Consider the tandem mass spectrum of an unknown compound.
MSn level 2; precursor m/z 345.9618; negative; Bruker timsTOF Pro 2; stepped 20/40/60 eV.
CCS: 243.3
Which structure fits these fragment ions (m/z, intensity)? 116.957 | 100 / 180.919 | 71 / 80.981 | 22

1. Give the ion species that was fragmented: [M-H]-
2. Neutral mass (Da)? 346.9689
3. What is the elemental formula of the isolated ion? C12H9ClNO5S2-
4. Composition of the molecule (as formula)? C12H10ClNO5S2
5. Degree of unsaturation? 8
6. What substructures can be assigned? carboxylic acid; phenol; sulfonamide; benzene ring; thiophene; aryl chloride
7. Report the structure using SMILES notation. O=C(O)C(NS(=O)(=O)c1ccc(Cl)s1)c1ccc(O)cc1
